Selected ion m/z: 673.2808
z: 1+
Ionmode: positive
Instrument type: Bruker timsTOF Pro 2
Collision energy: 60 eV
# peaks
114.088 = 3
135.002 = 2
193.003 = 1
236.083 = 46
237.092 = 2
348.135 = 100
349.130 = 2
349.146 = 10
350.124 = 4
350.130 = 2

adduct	[2M+Na]+
neutral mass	325.1460
formula	C15H23N3O3S
smiles	CN1CCOC(CN(C(=O)COCC2CC2)c2nccs2)C1
